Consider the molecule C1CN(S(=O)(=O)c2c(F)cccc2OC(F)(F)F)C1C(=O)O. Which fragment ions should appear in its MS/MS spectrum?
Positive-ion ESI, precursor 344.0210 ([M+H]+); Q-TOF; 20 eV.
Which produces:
298.016 100 C10H8F4NO3S+
242.974 20 C7H3F4O3S+
193.028 11
234.054 9
206.023 2
Collision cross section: 158.1
